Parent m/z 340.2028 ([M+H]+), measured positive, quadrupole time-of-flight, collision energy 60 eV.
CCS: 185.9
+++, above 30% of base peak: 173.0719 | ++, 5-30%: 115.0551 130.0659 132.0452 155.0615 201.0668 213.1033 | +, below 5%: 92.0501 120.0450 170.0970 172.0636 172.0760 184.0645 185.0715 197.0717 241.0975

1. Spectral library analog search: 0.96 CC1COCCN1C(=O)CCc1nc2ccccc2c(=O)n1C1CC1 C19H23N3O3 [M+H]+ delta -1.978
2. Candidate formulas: C14H31Cl2N5 (-0.4 ppm), C20H25N3O2 (+2.5 ppm), C12H30ClN7S (-4.9 ppm), C15H26ClN7 (+5.0 ppm), C13H22FN9O (+7.0 ppm); 29 CHNOPSFCl formulas within 10 ppm
3. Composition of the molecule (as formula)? C20H25N3O2
4. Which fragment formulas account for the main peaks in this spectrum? 213.1033 C13H13N2O+; 201.0668 C11H9N2O2+; 173.0719 C10H9N2O+
5. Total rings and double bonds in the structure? 10
6. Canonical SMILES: CCN(CC1CC1)C(=O)CCc1nc2ccccc2c(=O)n1C1CC1
